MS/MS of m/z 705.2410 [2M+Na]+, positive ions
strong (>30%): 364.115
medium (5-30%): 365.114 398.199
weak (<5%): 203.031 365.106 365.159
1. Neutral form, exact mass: 341.1263
2. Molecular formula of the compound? C19H19NO5
3. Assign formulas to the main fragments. 364.115 C19H19NNaO5+
4. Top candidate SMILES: Cc1cccc(C(CC(=O)O)NC(=O)C2COc3ccccc3O2)c1
5. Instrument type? Bruker timsTOF Pro 2
6. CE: 40 eV
7. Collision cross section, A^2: 267.9
